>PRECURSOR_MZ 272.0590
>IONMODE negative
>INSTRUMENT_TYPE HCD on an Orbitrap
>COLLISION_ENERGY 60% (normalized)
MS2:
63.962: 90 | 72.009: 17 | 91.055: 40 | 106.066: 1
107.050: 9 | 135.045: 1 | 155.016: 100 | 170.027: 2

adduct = [M-H]-
formula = C11H15NO5S
smiles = Cc1ccc(S(=O)(=O)NC(C(=O)O)C(C)O)cc1
